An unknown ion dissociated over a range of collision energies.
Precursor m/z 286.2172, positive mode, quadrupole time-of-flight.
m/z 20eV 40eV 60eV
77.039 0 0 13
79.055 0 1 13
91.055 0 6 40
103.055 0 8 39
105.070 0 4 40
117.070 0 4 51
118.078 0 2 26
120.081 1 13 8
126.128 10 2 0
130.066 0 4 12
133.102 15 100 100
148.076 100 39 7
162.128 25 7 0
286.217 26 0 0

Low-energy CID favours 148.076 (C9H10NO+), whereas high-energy CID favours 133.102 (C10H13+).
- Which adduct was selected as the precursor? [M+H-H2O]+
- Major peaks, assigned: 162.128 C11H16N+, 148.076 C9H10NO+, 133.102 C10H13+, 130.066 C9H8N+, 120.081 C8H10N+, 118.078 C9H10+, 117.070 C9H9+, 105.070 C8H9+
- what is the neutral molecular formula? C19H29NO2
- Propose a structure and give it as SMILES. CC(C)c1cccc(CC(=O)NCC2(O)CCCC2(C)C)c1
